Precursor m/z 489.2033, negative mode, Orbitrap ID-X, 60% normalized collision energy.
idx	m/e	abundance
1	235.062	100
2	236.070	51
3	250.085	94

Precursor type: [M+HCOO]-
Possible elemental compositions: C12H32N10O4S2 (+0.4 ppm), C27H28N2O4 (+0.4 ppm), C30H27F3 (-3.1 ppm); 81 CHNOPSFCl formulas within 5 ppm
Deduce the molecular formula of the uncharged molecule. C27H28N2O4
What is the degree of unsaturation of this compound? 15
Canonical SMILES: O(CC)c1ccc(C(CNC(=O)c2ccccc2OC)c2c[nH]c3ccccc23)cc1OC
